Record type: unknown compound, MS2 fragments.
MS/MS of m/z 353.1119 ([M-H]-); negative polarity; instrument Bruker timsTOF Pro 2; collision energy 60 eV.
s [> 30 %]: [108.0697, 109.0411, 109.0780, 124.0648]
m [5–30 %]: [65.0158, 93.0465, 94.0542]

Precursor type [M-H]-; M(neutral) = 353.1119 + 1.0073 = 354.1192 Da.
10 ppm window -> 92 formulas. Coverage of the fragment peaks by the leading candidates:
C12H23N2O8P -0.1 ppm, 100%
C15H14N8O3 +0.8 ppm, 100%
C15H22N4O2S2 +2.1 ppm, 100%
Explained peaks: C15H22N4O2S2 ties C15H14N8O3. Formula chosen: C15H22N4O2S2 (+2.1 ppm, RDBE 7).
Main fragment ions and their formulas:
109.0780 C6H9N2-, loss of C9H12N2O2S2
108.0697 C6H8N2-, loss of C9H13N2O2S2
94.0542 C5H6N2-, loss of C10H15N2O2S2
93.0465 C5H5N2-, loss of C10H16N2O2S2
65.0158 C3HN2-, loss of C12H20N2O2S2
Q: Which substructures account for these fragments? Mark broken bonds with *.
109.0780 *c1c[nH]c(C(C)C)n1
108.0697 *c1c[nH]c(C(C)C)n1
65.0158 *c1c[nH]c(*)n1
Answer: C15H22N4O2S2, [nH]1cc(S(=O)(=O)N(C)C2CCCc3nc(C)sc32)nc1C(C)C
